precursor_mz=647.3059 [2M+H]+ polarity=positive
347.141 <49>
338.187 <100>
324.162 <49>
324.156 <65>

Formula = C16H17N7O
Fragments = 324.156 C16H18N7O+
Instrument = Bruker timsTOF Pro 2
Collision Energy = 20 eV
Ccs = 240.1
